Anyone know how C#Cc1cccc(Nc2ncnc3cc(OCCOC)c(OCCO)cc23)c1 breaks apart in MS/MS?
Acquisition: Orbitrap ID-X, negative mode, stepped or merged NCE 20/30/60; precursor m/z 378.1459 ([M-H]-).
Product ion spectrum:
TALL | 246.066 [C15H8N3O-] 274.061 [C16H8N3O2-] 319.095 378.144 [C21H20N3O4-]
MEDIUM | 218.071 275.069 288.076 [C17H10N3O2-] 302.092 [C18H12N3O2-]
